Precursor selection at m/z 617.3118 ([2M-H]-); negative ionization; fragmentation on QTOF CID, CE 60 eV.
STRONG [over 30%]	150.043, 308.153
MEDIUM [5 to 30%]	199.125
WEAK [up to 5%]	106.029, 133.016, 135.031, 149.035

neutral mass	309.1590
precursor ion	C34H37N10O2-
fragments	308.153 C17H18N5O-; 150.043 C5H4N5O-; 135.031 C5H3N4O-; 133.016 C5HN4O-
formula	C17H19N5O
rdbe	11
groups	benzene ring, pyrazole, pyrimidine
smiles	CC(C)c1ccc2c(c1)C(Nc1nc(=O)c3cn[nH]c3[nH]1)CC2
